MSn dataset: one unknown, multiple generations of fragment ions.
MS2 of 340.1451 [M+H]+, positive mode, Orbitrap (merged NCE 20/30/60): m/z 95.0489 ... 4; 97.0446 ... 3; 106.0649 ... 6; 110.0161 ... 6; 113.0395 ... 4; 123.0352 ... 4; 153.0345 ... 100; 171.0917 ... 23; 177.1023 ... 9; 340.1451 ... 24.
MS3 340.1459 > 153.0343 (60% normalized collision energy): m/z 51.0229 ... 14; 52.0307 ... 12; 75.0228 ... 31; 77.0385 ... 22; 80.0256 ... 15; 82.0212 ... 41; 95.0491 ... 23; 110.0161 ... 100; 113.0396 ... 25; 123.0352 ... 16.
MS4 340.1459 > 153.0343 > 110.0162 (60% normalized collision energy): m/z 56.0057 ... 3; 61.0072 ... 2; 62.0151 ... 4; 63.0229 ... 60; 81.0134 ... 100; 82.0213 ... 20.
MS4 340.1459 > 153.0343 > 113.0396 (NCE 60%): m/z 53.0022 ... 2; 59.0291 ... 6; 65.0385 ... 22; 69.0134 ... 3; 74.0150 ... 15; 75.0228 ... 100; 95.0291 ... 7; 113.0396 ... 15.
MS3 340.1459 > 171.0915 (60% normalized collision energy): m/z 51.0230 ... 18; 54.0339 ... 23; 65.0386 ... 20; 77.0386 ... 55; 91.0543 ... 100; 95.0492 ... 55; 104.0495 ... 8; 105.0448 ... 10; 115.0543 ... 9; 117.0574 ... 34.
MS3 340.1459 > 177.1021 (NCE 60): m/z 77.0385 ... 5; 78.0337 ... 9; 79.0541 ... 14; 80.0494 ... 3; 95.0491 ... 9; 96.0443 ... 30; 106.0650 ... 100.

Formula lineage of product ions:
C19H19FN3O2+ -(C11H13N3)-> C8H6FO2+ -(C2H3O)-> C6H3FO+
C19H19FN3O2+ -(C11H13N3)-> C8H6FO2+ -(C2O)-> C6H6FO+
C19H19FN3O2+ -(C8H8FNO2)-> C11H11N2+
Q: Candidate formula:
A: C19H18FN3O2
Q: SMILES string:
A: COc1ccc(C(=O)NCCc2ccn(-c3ccccc3)n2)c(F)c1
